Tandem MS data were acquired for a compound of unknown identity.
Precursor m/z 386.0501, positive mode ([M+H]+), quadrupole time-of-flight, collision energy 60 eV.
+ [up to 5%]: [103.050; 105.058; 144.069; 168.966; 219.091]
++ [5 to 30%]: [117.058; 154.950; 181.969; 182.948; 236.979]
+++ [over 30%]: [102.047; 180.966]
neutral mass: 385.0426
formula: C18H16BrN3O2
smiles: CNC(=O)c1cccc(NCc2ncc(-c3cccc(Br)c3)o2)c1
